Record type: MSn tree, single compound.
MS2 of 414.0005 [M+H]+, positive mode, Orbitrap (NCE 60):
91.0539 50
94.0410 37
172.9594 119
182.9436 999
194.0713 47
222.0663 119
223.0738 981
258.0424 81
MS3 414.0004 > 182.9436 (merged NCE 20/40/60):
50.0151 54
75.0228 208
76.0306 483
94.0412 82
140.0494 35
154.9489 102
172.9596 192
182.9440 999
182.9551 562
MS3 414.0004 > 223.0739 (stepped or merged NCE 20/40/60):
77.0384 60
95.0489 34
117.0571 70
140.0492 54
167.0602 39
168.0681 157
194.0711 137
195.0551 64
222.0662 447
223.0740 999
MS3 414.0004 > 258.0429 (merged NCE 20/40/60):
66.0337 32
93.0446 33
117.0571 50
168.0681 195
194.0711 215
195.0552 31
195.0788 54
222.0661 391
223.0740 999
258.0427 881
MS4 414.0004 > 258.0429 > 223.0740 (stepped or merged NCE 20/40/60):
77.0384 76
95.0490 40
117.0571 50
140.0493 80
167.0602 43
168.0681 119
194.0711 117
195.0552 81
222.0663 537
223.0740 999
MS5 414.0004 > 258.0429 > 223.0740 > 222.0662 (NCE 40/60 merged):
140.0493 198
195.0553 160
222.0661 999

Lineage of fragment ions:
C19H14BrClN3O+ -(C12H10ClN3)-> C7H4BrO+
C19H14BrClN3O+ -(C6H5BrCl)-> C13H9N3O+
C19H14BrClN3O+ -(C6H5Br)-> C13H9ClN3O+ -(Cl)-> C13H9N3O+ -(H)-> C13H8N3O+
{"formula": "C19H13BrClN3O", "smiles": "Cc1c(C#N)c(N)c(C(=O)c2ccc(Br)cc2)n1-c1ccc(Cl)cc1"}
